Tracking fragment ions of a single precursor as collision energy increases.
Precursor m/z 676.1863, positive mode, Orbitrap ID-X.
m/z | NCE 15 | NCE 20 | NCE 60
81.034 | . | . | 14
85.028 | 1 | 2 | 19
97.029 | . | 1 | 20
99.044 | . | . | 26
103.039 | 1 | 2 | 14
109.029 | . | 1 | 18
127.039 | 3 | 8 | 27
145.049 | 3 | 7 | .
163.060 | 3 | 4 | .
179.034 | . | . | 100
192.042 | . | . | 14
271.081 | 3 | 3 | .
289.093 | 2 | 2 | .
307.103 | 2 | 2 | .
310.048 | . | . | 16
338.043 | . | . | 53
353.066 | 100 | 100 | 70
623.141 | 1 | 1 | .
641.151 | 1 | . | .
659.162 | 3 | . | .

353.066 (C19H13O7+) is most intense at low collision energy but is overtaken by 179.034 (C9H7O4+) at high collision energy.
adduct	[M+NH4]+
fragments	353.066 C19H13O7+; 192.042 C10H8O4+; 179.034 C9H7O4+; 127.039 C6H7O3+; 109.029 C6H5O2+; 103.039 C4H7O3+; 99.044 C5H7O2+; 97.029 C5H5O2+
formula	C31H30O16
class	Coumarin glycosides
smiles	COc1cc2cc(Oc3ccc4ccc(=O)oc4c3)c(=O)oc2cc1OC1OC(COC(=O)CC(C)(O)CC(=O)O)C(O)C(O)C1O
name	HY-N8128
